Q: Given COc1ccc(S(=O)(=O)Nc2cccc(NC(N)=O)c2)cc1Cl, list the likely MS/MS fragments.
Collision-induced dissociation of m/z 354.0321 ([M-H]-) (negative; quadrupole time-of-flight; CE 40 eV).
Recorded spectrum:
91.0309=0.15 111.0008=0.09(C6H4Cl-) 125.9881=0.05 140.9983=0.07 141.0100=0.02 141.9817=0.03 164.9987=1.00 180.0230=0.03 191.0148=0.31 192.0219=0.16 204.9603=0.13 204.9733=0.31(C7H6ClO3S-) 219.9844=0.81(C7H7ClNO3S-) 232.0409=0.85 311.0266=0.51(C13H12ClN2O3S-)
Ion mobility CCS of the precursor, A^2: 179.3
